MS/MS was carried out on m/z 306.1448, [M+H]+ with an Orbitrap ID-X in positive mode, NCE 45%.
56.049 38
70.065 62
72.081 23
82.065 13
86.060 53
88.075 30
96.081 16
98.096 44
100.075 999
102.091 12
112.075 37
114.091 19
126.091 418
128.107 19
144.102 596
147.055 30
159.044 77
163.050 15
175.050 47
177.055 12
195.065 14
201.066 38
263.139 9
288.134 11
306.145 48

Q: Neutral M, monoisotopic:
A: 305.1376
Q: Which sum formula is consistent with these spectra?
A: C15H19N3O4
Q: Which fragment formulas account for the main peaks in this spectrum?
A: 144.102 C7H14NO2+; 126.091 C7H12NO+; 100.075 C5H10NO+
Q: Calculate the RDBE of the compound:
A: 8
Q: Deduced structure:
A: OC(COc1ccc(-c2nnco2)cc1)CN1CCOCC1
